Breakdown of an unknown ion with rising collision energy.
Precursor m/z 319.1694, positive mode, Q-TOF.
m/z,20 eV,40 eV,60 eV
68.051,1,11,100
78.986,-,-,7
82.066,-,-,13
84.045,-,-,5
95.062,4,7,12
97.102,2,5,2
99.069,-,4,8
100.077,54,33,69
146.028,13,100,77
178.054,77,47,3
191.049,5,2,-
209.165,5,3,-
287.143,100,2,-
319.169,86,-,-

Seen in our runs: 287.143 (C13H23N2O3S+) tops the low-energy scan, 68.051 (C4H6N+) tops the high-energy scan.
Adduct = [M+H]+
Fragments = 287.143 C13H23N2O3S+; 178.054 C6H12NO3S+; 146.028 C5H8NO2S+; 100.077 C5H10NO+; 95.062 C5H7N2+; 82.066 C5H8N+; 68.051 C4H6N+
Formula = C14H26N2O4S
Smiles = COC1CC(C(=O)NCC2CCC(C)C2)N(S(C)(=O)=O)C1
Name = (2R,4S)-1-methanesulfonyl-4-methoxy-N-[(3-methylcyclopentyl)methyl]pyrrolidine-2-carboxamide
